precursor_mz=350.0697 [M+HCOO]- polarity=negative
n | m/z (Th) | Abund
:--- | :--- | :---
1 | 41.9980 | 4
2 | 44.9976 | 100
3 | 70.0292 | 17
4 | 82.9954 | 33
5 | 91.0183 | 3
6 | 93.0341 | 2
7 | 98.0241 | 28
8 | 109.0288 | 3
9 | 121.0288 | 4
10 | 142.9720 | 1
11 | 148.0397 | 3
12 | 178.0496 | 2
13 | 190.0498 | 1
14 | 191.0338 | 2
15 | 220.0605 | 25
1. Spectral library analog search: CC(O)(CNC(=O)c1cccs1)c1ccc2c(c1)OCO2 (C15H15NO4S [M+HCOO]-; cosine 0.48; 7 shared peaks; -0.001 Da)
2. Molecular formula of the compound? C15H15NO4S
3. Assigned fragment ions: 220.0605 C11H10NO4-; 121.0288 C7H5O2-; 98.0241 C4H4NO2-; 91.0183 C6H3O-; 82.9954 C4H3S-; 70.0292 C3H4NO-; 44.9976 CHO2-; 41.9980 CNO-
4. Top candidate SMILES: CC(O)(CNC(=O)c1ccc2c(c1)OCO2)c1cccs1
5. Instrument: Orbitrap ID-X
6. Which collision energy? NCE 60
